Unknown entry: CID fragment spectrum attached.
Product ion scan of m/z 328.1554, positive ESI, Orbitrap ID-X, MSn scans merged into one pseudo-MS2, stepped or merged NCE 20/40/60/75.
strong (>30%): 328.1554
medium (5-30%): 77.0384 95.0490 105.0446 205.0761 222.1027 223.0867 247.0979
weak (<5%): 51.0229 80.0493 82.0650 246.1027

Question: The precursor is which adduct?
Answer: [M+H]+
Question: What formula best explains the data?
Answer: C20H17N5
Question: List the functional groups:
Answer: benzene ring; pyrimidine
Question: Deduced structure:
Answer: Cc1cc(C)nc(Nc2nc(-c3ccccc3)c3ccccc3n2)n1
